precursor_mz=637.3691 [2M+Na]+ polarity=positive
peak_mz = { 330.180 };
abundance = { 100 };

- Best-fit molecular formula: C16H25N3O3
- Major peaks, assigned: 330.180 C16H25N3NaO3+
- Which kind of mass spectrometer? Bruker timsTOF Pro 2
- Collision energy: 20/40/60 eV combined
- CCS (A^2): 252.6
